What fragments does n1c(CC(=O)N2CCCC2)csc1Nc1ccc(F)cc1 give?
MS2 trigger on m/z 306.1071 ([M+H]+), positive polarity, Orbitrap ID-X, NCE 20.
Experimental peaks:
72.0805 (rel. 11); 98.0598 (rel. 3); 207.0387 (rel. 4); 235.0335 (rel. 2); 306.1070 (rel. 100)
